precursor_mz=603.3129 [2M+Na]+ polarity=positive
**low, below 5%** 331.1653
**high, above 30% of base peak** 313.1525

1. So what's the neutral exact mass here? 290.1630
2. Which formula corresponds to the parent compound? C16H22N2O3
3. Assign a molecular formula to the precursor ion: C32H44N4NaO6+
4. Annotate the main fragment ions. 313.1525 C16H22N2NaO3+
5. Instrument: Bruker timsTOF Pro 2
6. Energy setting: 20/40/60 eV combined
7. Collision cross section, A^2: 262.8
